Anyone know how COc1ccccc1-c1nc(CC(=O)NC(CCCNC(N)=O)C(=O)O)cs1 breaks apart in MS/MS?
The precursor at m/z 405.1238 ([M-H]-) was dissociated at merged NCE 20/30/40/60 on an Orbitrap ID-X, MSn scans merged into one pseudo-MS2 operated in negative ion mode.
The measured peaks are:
tall (>30%): [131.082]
medium (5-30%): [174.087, 362.115]
short (<5%): [118.029, 405.121]
